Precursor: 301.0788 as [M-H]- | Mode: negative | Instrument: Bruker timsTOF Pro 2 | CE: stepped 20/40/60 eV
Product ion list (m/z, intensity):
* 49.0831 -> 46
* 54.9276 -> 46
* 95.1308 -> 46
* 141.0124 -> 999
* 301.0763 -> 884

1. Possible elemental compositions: C10H22O6S2 (+1.0 ppm), C13H19ClN2O2S (+1.7 ppm), C11H18N4O2S2 (-3.4 ppm); 55 CHNOPSFCl formulas within 10 ppm
2. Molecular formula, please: C13H19ClN2O2S
3. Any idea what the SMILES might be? Cc1c(Cl)cccc1S(=O)(=O)NCC1CCCNC1
